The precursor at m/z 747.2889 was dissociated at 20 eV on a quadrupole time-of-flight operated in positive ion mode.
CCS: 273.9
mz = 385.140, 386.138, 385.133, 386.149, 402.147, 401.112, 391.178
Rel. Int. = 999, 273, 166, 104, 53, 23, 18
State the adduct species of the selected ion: [2M+Na]+
Anyone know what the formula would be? C19H18N6O2
